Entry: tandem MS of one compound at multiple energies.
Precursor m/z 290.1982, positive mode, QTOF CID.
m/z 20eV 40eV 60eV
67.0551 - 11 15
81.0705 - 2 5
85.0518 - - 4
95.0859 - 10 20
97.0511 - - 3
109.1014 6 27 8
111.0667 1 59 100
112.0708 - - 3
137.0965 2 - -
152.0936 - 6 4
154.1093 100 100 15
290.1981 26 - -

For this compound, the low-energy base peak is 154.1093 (C6H12N5+) and the high-energy base peak is 111.0667 (C4H7N4+).
1. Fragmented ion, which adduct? [M+H]+
2. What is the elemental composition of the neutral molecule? C15H23N5O
3. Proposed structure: O=C(CC1CC2CCC1C2)N1CCN(c2nc[nH]n2)CC1
